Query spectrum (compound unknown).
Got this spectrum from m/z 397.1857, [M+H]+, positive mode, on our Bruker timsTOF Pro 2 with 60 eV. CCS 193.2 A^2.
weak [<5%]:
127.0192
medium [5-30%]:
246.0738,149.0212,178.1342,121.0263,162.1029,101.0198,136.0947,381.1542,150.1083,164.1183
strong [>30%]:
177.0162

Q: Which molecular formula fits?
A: C19H23F3N4O2
Q: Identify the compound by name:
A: 4-methyl-6-{4-[5-methyl-2-(trifluoromethyl)furan-3-carbonyl]piperazin-1-yl}-2-(propan-2-yl)pyrimidine
Q: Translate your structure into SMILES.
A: Cc1cc(N2CCN(C(=O)c3cc(C)oc3C(F)(F)F)CC2)nc(C(C)C)n1
